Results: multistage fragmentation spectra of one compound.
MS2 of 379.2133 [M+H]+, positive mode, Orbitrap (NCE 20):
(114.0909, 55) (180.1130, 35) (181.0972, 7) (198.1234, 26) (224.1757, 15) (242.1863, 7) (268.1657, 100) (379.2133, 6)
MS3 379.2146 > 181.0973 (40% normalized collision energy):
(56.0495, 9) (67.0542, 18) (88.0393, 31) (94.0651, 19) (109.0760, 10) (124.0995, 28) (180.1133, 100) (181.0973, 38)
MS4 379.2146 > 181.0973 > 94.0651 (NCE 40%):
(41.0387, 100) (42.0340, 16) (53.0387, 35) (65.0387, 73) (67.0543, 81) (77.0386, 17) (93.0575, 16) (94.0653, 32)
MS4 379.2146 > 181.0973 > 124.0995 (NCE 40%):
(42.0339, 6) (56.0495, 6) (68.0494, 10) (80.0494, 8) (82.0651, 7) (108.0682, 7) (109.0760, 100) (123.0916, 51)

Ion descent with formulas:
C19H28FN4O3+ -(C10H15FN2O)-> C9H13N2O2+ -(C3H5NO2)-> C6H8N+
C19H28FN4O3+ -(C10H15FN2O)-> C9H13N2O2+ -(C2HO2)-> C7H12N2+
{"formula": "C19H27FN4O3", "smiles": "CC(C)C(=O)NCCNC(=O)C1CCCN(C(=O)Nc2ccccc2F)C1"}
